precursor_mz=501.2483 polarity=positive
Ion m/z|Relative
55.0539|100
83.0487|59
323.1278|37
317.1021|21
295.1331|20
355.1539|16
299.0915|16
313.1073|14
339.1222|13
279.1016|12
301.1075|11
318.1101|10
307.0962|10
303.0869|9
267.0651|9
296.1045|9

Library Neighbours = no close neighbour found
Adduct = [M+H]+
Neutral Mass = 500.2410
Candidate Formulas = C28H36O8 (0.0 ppm), C25H36N6OS2 (+3.6 ppm), C23H37ClF4N2O3 (-3.7 ppm); 115 CHNOPSFCl formulas within 5 ppm
Formula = C28H36O8
Fragments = 355.1539 C21H23O5+; 323.1278 C20H19O4+; 317.1021 C17H17O6+; 313.1073 C18H17O5+; 299.0915 C17H15O5+; 295.1331 C19H19O3+; 83.0487 C5H7O+; 55.0539 C4H7+
Np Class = Shikimates and Phenylpropanoids > Lignans
Groups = ester; alcohol; methoxy; benzene ring
Smiles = CC=C(C)C(=O)Oc1c(OC)c(OC)cc2c1-c1c(cc(OC)c(OC)c1OC)CC(C)(O)C(C)C2
Main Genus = Schisandra
Instrument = Orbitrap ID-X
Collision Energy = 60% (normalized)
